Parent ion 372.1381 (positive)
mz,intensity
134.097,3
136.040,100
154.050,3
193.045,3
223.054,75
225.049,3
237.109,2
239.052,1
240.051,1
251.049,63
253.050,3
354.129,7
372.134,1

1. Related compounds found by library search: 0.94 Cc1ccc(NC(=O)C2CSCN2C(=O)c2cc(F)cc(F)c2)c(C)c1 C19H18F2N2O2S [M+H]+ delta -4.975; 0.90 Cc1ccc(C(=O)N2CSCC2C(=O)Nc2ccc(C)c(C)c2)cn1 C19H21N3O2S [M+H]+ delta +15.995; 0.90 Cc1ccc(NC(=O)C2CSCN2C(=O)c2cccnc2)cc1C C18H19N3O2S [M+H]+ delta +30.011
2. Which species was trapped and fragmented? [M+H]+
3. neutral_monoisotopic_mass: 371.1304
4. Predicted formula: C19H21N3O3S
5. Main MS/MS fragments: 354.129 C19H20N3O2S+; 223.054 C10H11N2O2S+; 136.040 C7H6NO2+
6. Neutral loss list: H2O (water) to 354.129
7. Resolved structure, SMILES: Cc1ccc(C(=O)N2CSCC2C(=O)Nc2ccc(C)c(C)c2)c(=O)[nH]1
8. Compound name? N-(3,4-dimethylphenyl)-3-(6-methyl-2-oxo-1,2-dihydropyridine-3-carbonyl)-1,3-thiazolidine-4-carboxamide
9. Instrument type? Bruker timsTOF Pro 2
10. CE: 20 eV
11. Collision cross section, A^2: 188.8
